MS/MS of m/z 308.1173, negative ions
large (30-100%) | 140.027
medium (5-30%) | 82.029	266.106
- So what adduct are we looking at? [M-H]-
- What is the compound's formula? C15H20ClN3O2
- What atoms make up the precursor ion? C15H19ClN3O2-
- SMILES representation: CC(=O)N1CCN(CC(=O)Nc2cc(Cl)ccc2C)CC1
- MS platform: Orbitrap ID-X
- CE: NCE 60
